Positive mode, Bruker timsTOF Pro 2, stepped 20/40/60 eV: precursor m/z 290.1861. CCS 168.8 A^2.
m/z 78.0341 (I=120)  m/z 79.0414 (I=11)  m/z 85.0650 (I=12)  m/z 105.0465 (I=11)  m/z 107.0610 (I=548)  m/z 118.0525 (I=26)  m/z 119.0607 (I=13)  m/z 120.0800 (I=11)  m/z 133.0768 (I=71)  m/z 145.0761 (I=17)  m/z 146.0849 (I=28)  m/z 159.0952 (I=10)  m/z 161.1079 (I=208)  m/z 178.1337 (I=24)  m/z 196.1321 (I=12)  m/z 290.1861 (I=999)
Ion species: [M+H]+
Formula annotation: C16H23N3O2
Calculated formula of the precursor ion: C16H24N3O2+
Enter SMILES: O=C(NC1CCN(c2ccccn2)CC1)C1CCCOC1
